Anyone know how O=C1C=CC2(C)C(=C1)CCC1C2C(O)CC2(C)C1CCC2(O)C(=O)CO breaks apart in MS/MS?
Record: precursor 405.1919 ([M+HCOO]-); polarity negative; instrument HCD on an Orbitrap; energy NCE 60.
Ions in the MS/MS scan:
STRONG (over 30%):
44.998	125.060	172.053	187.076	280.109	295.133
MEDIUM (5 to 30%):
107.050	121.065	159.045	159.081	173.060
